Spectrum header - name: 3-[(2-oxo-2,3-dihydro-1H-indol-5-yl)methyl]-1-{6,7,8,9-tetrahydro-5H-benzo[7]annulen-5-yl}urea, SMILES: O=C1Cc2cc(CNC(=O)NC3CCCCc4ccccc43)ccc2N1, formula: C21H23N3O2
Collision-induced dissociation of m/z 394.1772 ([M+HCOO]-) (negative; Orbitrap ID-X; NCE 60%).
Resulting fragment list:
intense: 41.9983 [CNO-] / 144.0458 [C9H6NO-] / 44.9980 | moderate: 161.0725 [C9H9N2O-]
